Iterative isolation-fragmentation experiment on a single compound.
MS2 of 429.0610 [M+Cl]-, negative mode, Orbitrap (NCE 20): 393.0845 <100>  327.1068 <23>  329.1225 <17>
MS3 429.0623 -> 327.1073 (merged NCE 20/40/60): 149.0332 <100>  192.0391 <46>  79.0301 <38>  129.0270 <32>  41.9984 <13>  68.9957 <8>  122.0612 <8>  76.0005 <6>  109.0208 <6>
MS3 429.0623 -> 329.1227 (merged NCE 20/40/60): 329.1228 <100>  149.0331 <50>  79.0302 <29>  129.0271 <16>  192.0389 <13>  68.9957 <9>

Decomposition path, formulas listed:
C14H17ClF3N4O4S- -(ClH3O2S)-> C14H14F3N4O2-
C14H17ClF3N4O4S- -(ClHO2S)-> C14H16F3N4O2-
{"formula": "C14H17F3N4O4S", "smiles": "CNC(=O)C1CCS(=O)(=O)C12CN(C(=O)c1n[nH]c(C(F)(F)F)c1C)C2"}
